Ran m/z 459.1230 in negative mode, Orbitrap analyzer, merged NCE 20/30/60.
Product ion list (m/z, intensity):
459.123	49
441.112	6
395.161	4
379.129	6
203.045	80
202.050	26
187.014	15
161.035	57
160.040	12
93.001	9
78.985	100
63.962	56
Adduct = [M-H]-
Formula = C22H24N2O7S
Name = Apremilast
Smiles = c1cc(NC(C)=O)c2c(c1)C(=O)N(C(CS(C)(=O)=O)c1ccc(OC)c(OCC)c1)C2=O
